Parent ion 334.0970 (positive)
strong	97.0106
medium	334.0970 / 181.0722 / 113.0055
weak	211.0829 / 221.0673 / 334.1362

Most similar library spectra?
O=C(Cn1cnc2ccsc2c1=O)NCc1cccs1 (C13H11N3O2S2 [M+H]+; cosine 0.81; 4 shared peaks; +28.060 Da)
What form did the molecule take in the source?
[M+H]+
Elemental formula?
C14H15N5O3S
Assigned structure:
Cn1c(=O)c2c(ncn2CC(=O)NCc2ccsc2)n(C)c1=O
Which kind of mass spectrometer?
Orbitrap ID-X
Collision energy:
NCE 30
